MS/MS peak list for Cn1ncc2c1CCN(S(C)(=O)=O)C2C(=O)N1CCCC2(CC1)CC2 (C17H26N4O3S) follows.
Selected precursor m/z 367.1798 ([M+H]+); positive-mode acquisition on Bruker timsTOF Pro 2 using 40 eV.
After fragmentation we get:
30-100%	136.088 214.065 244.181 367.181
5-30%	95.087 109.077 121.077 124.113 216.081 339.186
0-5%	134.072 272.176
Ion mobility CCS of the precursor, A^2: 188.0
